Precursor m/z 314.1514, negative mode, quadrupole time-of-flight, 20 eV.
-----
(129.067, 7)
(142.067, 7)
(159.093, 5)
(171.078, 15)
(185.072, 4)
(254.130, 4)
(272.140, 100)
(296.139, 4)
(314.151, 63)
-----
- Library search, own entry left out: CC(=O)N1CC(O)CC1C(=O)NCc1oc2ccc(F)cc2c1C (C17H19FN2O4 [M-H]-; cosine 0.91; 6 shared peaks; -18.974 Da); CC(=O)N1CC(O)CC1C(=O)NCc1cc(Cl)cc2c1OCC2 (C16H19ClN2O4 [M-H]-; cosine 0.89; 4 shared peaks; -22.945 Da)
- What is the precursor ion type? [M-H]-
- Determine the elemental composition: C17H21N3O3
- For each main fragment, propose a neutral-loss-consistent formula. 296.139 C17H18N3O2-; 272.140 C15H18N3O2-; 254.130 C15H16N3O-; 185.072 C11H9N2O-; 171.078 C7H11N2O3-; 159.093 C10H11N2-; 142.067 C10H8N-; 129.067 C5H9N2O2-
- Proposed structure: CC(=O)N1CC(O)CC1C(=O)NCCc1cc2ccccc2[nH]1
